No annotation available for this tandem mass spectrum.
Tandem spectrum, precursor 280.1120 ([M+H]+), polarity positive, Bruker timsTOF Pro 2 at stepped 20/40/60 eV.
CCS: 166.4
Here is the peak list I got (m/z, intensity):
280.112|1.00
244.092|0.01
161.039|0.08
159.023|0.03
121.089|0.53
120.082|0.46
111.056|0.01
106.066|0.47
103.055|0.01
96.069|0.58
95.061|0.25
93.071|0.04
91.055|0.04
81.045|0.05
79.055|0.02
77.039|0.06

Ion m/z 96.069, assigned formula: C5H8N2+
Interpret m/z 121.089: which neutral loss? C5H7N2O2S
Provide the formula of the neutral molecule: C13H17N3O2S
Unsaturation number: 7
Tentative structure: Cc1ccc(NS(=O)(=O)c2c(C)n[nH]c2C)cc1C
